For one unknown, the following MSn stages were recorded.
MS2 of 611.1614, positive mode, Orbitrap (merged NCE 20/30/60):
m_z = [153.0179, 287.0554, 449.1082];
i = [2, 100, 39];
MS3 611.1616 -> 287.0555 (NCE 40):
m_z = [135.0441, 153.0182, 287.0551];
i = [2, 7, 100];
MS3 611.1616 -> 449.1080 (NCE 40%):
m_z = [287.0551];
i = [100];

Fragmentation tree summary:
C27H31O16+ -(C12H20O10)-> C15H11O6+
C27H31O16+ -(C6H10O5)-> C21H21O11+
{"adduct": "[M+H]+", "formula": "C27H30O16", "class": "Phenylpropanoids and polyketides > Flavonoids > Flavonoid glycosides", "name": "Luteolin 3',4'-di-O-beta-D-glucopyranoside", "smiles": "O=c1cc(-c2ccc(OC3OC(CO)C(O)C(O)C3O)c(OC3OC(CO)C(O)C(O)C3O)c2)oc2cc(O)cc(O)c12"}
